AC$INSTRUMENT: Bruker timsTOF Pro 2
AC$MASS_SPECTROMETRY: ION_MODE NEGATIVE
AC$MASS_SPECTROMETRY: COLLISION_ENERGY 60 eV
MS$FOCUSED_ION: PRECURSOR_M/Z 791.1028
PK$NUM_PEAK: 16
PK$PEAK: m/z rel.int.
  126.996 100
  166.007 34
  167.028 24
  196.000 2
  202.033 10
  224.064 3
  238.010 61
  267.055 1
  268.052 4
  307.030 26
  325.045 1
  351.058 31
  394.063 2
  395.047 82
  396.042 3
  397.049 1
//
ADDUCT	[2M-H]-
FORMULA	C17H17ClN2O5S
GROUPS	carboxylic acid, amide, benzene ring, morpholine, thiazole, aryl chloride
SMILES	Cc1nc(COc2ccc(Cl)cc2)sc1C(=O)N1CCOC(C(=O)O)C1
